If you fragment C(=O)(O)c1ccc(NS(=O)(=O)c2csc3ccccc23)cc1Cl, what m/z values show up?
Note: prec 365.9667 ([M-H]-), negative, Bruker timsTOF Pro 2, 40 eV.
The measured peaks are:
FAINT:
125.0036
MODERATE:
133.0116 [C8H5S-]	147.0155	172.0222	196.9734 [C8H5O2S2-]	222.0382	258.0154
INTENSE:
286.0010 [C14H8NO2S2-]
